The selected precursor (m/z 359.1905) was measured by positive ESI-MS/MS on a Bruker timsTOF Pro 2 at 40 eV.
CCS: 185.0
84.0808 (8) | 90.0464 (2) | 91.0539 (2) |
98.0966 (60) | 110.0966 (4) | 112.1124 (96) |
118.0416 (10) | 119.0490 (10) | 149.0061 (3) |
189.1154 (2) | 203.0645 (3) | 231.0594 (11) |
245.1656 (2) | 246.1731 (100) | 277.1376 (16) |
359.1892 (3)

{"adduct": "[M+H]+", "formula": "C19H26N4OS", "precursor_ion": "C19H27N4OS+", "smiles": "CCN1CCCC1CNC(=O)c1cccc(CSc2nccn2C)c1"}
